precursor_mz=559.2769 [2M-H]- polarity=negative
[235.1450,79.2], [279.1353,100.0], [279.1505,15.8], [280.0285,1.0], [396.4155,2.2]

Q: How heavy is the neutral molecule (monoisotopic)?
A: 280.1423
Q: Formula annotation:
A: C14H20N2O4
Q: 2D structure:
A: COC(CNC(=O)c1ccnc(C(=O)O)c1)C(C)(C)C
Q: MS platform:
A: Bruker timsTOF Pro 2
Q: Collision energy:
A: 40 eV
Q: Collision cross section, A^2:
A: 239.5
